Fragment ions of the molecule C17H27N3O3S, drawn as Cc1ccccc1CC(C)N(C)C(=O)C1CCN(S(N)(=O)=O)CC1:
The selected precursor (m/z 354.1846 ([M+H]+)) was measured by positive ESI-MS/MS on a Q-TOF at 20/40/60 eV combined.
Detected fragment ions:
79.0547, 4 | 82.0658, 5 | 84.0813, 7 | 105.0703, 100 | 133.1016, 28 | 163.0539, 10 | 164.1437, 16 | 191.0490, 8 | 205.0647, 8 | 222.0911, 11 | 337.1585, 6 | 354.1851, 32
CCS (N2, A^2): 180.1
